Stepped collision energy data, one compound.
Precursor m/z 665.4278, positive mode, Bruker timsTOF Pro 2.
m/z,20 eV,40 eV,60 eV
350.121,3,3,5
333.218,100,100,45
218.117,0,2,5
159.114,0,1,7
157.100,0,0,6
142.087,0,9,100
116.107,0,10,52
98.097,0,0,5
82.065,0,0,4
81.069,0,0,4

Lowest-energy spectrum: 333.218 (C19H29N2O3+) on top. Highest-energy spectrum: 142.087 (C7H12NO2+) on top.
Adduct	[2M+H]+
Formula	C19H28N2O3
Smiles	CC1CN(C(=O)NCC2(c3ccccc3)CCOCC2)CC1CO
Name	(3S,4S)-3-(hydroxymethyl)-4-methyl-N-[(4-phenyloxan-4-yl)methyl]pyrrolidine-1-carboxamide
